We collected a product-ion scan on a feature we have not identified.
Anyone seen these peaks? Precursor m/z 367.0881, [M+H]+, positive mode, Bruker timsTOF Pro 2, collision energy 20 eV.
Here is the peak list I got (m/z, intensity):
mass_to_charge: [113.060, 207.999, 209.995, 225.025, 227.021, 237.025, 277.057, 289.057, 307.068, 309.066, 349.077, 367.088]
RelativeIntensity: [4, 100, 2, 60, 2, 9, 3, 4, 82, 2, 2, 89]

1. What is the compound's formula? C17H19ClN2O3S
2. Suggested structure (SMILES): O=C(O)CC1(NCc2csc(-c3ccc(Cl)cc3)n2)CCOCC1
